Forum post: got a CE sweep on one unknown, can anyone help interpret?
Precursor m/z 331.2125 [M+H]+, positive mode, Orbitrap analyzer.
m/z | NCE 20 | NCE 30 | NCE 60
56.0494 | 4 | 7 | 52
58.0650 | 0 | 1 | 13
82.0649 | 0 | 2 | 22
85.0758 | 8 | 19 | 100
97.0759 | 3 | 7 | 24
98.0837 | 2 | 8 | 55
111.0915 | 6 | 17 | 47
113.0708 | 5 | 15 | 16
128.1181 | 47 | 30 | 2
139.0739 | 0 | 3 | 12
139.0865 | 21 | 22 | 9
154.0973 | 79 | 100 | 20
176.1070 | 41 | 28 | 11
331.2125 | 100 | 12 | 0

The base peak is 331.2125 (C18H27N4O2+) when the collision energy is low and 85.0758 (C4H9N2+) when it is high.
Fragments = 176.1070 C11H14NO+, 154.0973 C7H12N3O+, 139.0865 C7H11N2O+, 139.0739 C6H9N3O+, 128.1181 C6H14N3+, 113.0708 C5H9N2O+, 111.0915 C6H11N2+, 98.0837 C5H10N2+
Formula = C18H26N4O2
Smiles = c1cc(C(C)(C)C)ccc1NC(=O)N1CC(N2CCNC(=O)C2)C1
Name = N-(4-Tert-butylphenyl)-3-(3-oxopiperazin-1-yl)azetidine-1-carboxamide
